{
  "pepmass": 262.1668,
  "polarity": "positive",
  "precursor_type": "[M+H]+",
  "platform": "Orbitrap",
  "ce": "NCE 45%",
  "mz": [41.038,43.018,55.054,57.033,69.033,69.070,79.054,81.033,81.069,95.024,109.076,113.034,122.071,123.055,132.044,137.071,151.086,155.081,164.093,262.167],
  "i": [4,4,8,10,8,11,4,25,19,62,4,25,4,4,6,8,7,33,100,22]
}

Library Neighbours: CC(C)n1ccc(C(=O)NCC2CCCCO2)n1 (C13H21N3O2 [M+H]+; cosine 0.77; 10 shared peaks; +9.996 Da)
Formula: C13H19N5O
Groups: amide; pyrazole
Smiles: CCc1nn(C)cc1NC(=O)c1ccn(C(C)C)n1
